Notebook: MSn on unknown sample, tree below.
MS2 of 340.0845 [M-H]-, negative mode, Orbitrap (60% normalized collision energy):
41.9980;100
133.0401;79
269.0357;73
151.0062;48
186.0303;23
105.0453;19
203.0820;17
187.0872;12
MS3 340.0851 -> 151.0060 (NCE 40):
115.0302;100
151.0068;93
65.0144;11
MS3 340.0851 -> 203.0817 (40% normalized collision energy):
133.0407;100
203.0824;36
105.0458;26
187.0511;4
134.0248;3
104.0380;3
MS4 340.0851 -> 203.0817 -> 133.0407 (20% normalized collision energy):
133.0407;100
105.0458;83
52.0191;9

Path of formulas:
C18H15ClN3O2- -(C11H11NO2)-> C7H4ClN2-
1. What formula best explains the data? C18H16ClN3O2
2. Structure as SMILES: c1cc(-c2nc(-c3ccc(Cl)cc3)no2)ccc1NC(=O)C(C)C
